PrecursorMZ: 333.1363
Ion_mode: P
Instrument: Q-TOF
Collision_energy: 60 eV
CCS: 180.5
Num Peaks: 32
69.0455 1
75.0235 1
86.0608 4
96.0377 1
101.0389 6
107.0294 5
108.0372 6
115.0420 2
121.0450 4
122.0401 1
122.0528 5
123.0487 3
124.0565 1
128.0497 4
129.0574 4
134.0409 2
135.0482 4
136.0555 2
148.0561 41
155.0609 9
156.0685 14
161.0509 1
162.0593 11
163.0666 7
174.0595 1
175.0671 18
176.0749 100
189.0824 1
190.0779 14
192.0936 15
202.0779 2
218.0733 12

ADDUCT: [M+H]+
FORMULA: C16H17FN4O3
RDBE: 10
SMILES: O=C(CN1CCOCC1=O)NCc1ccc(-n2ccnc2)c(F)c1
